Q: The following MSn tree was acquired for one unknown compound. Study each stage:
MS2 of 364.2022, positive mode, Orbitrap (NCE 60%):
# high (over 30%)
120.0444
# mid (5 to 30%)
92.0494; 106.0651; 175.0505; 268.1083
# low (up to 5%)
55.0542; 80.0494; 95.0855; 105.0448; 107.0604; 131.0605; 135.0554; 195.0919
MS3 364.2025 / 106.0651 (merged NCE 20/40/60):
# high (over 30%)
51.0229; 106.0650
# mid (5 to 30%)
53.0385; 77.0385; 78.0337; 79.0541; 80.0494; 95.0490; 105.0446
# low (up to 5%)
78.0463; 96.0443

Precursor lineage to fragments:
C22H26N3O2+, minus C15H18N2O2 gives C7H8N+
adduct: [M+H]+
formula: C22H25N3O2
smiles: O=C1C(c2cccnc2)N(CC2CCCCC2)C(=O)CN1c1ccccc1
name: 4-(CYCLOHEXYLMETHYL)-1-PHENYL-3-(PYRIDIN-3-YL)PIPERAZINE-2,5-DIONE
